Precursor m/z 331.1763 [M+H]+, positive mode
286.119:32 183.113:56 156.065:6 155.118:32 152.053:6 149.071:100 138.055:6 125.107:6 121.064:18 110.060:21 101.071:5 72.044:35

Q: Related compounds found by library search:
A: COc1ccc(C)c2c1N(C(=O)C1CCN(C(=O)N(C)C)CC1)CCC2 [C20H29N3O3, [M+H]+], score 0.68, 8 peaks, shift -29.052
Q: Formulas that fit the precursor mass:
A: C17H22N4O3 (-0.5 ppm), C12H23ClN8O (+2.1 ppm), C12H22F4N4O2 (+3.4 ppm); 21 CHNOPSFCl formulas within 5 ppm
Q: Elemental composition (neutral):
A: C17H22N4O3
Q: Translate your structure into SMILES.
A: CN(C)C(=O)N1CCC(C(=O)N(C)c2nc3ccccc3o2)CC1
Q: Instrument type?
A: Orbitrap ID-X
Q: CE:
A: 30% (normalized)
